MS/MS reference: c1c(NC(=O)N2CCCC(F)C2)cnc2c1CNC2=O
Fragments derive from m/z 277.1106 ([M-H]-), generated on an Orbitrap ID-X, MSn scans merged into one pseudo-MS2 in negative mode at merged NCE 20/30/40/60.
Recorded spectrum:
tall | 41.9984 [CNO-],148.0516 [C7H6N3O-],174.0307 [C8H4N3O2-],257.1039 [C13H13N4O2-]
medium | 93.0458 [C5H5N2-],119.0251 [C6H3N2O-],146.0360 [C7H4N3O-],277.1099 [C13H14FN4O2-]
